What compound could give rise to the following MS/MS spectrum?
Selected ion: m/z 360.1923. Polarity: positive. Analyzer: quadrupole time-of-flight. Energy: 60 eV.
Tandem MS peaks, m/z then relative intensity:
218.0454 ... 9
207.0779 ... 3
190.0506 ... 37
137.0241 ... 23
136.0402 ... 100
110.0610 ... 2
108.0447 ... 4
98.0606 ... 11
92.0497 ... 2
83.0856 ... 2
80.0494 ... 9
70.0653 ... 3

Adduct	[M+H]+
Formula	C19H25N3O4
Smiles	CN1CC(C(=O)Nc2ccc(C(=O)NC3CCCCC3)c(O)c2)CC1=O
